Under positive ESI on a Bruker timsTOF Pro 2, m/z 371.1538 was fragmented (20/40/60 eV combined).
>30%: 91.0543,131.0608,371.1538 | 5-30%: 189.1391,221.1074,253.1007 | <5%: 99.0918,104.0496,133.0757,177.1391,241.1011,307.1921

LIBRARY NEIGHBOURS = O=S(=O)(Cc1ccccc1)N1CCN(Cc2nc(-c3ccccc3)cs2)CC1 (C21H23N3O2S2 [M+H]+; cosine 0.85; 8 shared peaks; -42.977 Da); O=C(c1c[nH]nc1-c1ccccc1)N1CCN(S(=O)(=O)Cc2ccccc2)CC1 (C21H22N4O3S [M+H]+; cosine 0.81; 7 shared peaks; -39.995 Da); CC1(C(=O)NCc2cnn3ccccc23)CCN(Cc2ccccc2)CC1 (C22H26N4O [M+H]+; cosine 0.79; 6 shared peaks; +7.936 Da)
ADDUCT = [M+H]+
FORMULA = C19H22N4O2S
RDBE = 11
SMILES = O=S(=O)(Cc1ccccc1)N1CCN(Cc2nc3ccccc3[nH]2)CC1
